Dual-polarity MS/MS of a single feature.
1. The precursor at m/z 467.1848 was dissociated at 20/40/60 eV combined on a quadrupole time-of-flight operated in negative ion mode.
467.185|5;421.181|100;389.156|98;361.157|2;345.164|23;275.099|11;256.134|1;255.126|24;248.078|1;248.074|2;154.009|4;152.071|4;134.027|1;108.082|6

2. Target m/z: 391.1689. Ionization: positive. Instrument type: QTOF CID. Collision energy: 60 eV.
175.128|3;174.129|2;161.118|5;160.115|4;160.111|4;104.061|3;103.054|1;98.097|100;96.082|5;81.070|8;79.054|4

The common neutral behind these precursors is 422.1866 from 467.1848 as [M+HCOO]-; 422.1878 from 391.1689 as [M+H-CH3OH]+.
FORMULA	C21H30N2O5S
FRAGMENTS	from the [M+HCOO]- precursor, 421.181 C21H29N2O5S-; 389.156 C20H25N2O4S-; 345.164 C19H25N2O2S-; 154.009 C7H6O2S-; 108.082 C7H10N-
SMILES	c1cc(S(=O)(=O)N2CCCC2)ccc1CCC(=O)NC1(C(=O)OC)CCCCC1
